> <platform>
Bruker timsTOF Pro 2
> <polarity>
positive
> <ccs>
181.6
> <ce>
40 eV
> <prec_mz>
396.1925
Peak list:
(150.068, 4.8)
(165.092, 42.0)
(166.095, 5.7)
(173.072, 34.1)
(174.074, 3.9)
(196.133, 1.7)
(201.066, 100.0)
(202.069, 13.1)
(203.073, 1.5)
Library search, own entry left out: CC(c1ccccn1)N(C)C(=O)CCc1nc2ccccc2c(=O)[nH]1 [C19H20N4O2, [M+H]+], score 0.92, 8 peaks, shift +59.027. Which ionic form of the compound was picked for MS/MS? [M+H]+. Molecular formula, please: C22H25N3O4. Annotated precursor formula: C22H26N3O4+. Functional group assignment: amide, methoxy, benzene ring, pyrimidine. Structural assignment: COc1ccc(CCN(C)C(=O)CCc2nc3ccccc3c(=O)[nH]2)cc1OC.
